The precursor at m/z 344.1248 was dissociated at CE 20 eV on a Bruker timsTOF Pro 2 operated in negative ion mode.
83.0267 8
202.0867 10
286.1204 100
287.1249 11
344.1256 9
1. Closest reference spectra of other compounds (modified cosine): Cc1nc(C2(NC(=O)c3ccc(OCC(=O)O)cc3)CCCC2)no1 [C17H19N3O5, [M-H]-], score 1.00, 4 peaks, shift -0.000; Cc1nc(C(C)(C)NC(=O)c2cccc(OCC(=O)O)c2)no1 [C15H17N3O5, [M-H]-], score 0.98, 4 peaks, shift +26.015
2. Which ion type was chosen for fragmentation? [M+HCOO]-
3. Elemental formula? C16H17N3O3
4. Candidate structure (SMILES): Cc1[nH]ncc1C(=O)N1CCCC1c1ccc2c(c1)OCO2
